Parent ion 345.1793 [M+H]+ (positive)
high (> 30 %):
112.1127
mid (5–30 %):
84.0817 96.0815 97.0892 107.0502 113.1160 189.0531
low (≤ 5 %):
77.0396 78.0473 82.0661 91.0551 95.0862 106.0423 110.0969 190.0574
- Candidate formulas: C13H29ClN2O6 (+1.8 ppm), C17H23F3N2O2 (+2.5 ppm), C15H31F2O2PS (-8.8 ppm); 51 CHNOPSFCl formulas within 10 ppm
- Based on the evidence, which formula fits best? C17H23F3N2O2
- Major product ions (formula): 189.0531 C9H8F3O+, 112.1127 C7H14N+, 97.0892 C6H11N+, 96.0815 C6H10N+, 95.0862 C7H11+, 84.0817 C5H10N+, 82.0661 C5H8N+
- Determine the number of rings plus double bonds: 6
- Detected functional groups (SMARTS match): amide, secondary amine, benzene ring, piperidine, trifluoromethyl
- SMILES: CC1(C)CCCNC1C(=O)NCc1ccc(OCC(F)(F)F)cc1
- Instrument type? Bruker timsTOF Pro 2
- Energy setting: 60 eV
- Collision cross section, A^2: 186.3
